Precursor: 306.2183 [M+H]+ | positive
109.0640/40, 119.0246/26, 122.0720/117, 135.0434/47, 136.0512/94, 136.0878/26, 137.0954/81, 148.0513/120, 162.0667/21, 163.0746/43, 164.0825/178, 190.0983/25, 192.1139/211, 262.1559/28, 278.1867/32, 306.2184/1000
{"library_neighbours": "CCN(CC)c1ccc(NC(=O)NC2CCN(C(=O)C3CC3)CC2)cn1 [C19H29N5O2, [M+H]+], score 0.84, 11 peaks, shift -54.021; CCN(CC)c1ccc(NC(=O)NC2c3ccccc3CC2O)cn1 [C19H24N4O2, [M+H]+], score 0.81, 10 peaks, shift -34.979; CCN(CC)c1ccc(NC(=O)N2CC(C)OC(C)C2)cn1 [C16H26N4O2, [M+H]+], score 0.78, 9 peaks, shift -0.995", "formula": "C17H27N3O2", "smiles": "CCN(CC)c1ccc(NC(=O)C2CCOC2C(C)C)cn1", "instrument": "Bruker timsTOF Pro 2", "collision_energy": "20/40/60 eV combined", "ccs": "183.2"}
